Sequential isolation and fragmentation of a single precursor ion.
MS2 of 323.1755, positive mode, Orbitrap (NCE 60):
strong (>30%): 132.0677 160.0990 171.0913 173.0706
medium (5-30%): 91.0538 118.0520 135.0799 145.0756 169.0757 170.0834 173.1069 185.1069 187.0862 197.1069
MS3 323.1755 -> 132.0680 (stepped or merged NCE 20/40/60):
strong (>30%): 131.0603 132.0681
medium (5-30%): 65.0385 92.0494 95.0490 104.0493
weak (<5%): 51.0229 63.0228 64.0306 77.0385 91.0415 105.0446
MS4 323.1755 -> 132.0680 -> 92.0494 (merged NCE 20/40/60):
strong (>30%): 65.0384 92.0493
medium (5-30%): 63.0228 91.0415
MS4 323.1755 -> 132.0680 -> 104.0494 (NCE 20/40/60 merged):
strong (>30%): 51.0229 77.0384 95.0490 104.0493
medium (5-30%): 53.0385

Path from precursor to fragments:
C20H23N2O2+ -(C12H15O2)-> C8H8N2+ -(C2H2N)-> C6H6N+
C20H23N2O2+ -(C12H15O2)-> C8H8N2+ -(CH2N)-> C7H6N+
How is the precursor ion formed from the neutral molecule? [M+H]+. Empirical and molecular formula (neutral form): C20H22N2O2. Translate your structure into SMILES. Cc1ccccc1OCCn1c(C2CCCO2)nc2ccccc21.
